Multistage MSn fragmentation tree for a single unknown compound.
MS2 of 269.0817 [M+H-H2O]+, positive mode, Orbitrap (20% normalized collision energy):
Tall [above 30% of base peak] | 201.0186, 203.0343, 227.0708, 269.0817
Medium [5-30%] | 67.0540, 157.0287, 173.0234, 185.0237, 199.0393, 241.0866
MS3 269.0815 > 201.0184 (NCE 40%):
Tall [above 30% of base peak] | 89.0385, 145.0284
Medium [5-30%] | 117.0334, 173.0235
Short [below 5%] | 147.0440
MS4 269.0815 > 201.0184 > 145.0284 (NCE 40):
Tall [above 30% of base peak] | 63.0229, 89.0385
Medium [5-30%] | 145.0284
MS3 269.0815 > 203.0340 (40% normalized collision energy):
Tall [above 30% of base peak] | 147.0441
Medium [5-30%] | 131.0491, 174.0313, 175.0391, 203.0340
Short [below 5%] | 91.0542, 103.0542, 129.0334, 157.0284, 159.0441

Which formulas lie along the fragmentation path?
C16H13O4+ -(C5H8)-> C11H5O4+ -(C2O2)-> C9H5O2+
C16H13O4+ -(C5H6)-> C11H7O4+
Formula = C16H14O5
Class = Furanocoumarins
Smiles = c1cc2cc3ccc(=O)oc3c(OCC3OC3(C)C)c2o1
Name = Heraclenin
Reported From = Prangos uloptera, Ammi majus, Stauranthus perforatus, Phebalium filifolium and others
